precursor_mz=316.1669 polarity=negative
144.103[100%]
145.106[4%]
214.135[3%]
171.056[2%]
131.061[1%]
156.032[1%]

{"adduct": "[M-H]-", "neutral_mass": "317.1739", "candidate_formulas": "C17H23N3O3 (+0.7 ppm), C11H24N7O2P (+4.0 ppm), C11H25F2N3O5 (-6.5 ppm), C15H20FN7 (-7.1 ppm); 23 CHNOPSFCl formulas within 10 ppm", "formula": "C17H23N3O3", "precursor_ion": "C17H22N3O3-", "fragments": "144.103 C7H14NO2-", "smiles": "Cn1nc(CC(=O)N(CC(=O)O)CC(C)(C)C)c2ccccc21", "instrument": "Bruker timsTOF Pro 2", "collision_energy": "40 eV", "ccs": "183.8"}
